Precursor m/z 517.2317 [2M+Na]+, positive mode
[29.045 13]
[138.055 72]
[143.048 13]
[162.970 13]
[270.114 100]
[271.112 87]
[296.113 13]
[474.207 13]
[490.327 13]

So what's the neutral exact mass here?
247.1208
Formula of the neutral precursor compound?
C14H17NO3
Please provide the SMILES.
Cc1ccc(CC(=O)NC2(C(=O)O)CCC2)cc1
MS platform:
Bruker timsTOF Pro 2
Collision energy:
40 eV
Collision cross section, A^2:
216.8
